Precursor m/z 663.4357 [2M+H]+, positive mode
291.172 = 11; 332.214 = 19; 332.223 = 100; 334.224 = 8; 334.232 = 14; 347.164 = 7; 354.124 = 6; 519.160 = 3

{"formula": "C20H29NO3", "fragments": "332.223 C20H30NO3+", "groups": "amide, alcohol, benzene ring, piperidine", "smiles": "c1(C(=O)N2CCC3(CCC(O)CC3)CC2)cccc(OCCC)c1", "name": "3-(3-propoxybenzoyl)-3-azaspiro[5.5]undecan-9-ol", "instrument": "Bruker timsTOF Pro 2", "collision_energy": "60 eV", "ccs": "266.4"}
